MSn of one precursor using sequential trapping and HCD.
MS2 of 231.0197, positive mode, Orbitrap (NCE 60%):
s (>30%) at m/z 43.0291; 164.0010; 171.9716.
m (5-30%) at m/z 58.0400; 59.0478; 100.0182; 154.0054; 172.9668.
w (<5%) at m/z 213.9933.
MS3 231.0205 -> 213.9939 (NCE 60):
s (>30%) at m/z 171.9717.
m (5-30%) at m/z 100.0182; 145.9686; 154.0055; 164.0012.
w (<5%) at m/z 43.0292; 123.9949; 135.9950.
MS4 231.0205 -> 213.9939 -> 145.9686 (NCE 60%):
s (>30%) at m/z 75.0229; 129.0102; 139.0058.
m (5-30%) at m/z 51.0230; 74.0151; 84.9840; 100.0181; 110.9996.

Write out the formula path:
C8H9Cl2N4+ -(H3N)-> C8H6Cl2N3+ -(C2H2N3)-> C6H4Cl2+
- How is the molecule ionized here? [M+H]+
- MolecularFormula: C8H8Cl2N4
- So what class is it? Benzenoids > Benzene and substituted derivatives > Halobenzenes
- 2D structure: Clc1cccc(Cl)c1C=NN=C(N)N
- What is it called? guanabenz
